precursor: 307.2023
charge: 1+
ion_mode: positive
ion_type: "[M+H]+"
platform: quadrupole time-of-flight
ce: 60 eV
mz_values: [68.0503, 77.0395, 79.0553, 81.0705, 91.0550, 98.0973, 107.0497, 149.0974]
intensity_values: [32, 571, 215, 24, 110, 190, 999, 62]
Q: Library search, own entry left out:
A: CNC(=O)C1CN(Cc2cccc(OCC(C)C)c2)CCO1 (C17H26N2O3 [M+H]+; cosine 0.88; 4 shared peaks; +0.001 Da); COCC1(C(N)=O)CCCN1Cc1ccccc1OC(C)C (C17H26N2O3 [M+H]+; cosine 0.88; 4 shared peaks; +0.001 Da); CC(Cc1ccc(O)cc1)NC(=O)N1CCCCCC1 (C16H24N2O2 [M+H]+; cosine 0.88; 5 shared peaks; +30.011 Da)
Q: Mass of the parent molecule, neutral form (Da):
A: 306.1943
Q: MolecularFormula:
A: C17H26N2O3
Q: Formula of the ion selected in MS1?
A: C17H27N2O3+
Q: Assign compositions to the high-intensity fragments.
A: 107.0497 C7H7O+; 79.0553 C6H7+; 77.0395 C6H5+
Q: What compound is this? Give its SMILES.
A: CCCOc1cccc(CNC(=O)N2CCC(C(C)O)C2)c1
Q: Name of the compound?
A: 3-(1-hydroxyethyl)-N-[(3-propoxyphenyl)methyl]pyrrolidine-1-carboxamide
